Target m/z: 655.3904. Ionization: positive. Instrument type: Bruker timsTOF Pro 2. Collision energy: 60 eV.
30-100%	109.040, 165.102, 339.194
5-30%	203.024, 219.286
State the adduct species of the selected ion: [2M+Na]+. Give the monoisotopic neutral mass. 316.2012. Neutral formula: C16H24N6O. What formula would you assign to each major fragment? 165.102 C9H13N2O+, 109.040 C5H5N2O+. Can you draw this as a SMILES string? C(C)CCn1cc(C(=O)N2CCCC2c2n[nH]c(C)n2)c(C)n1.
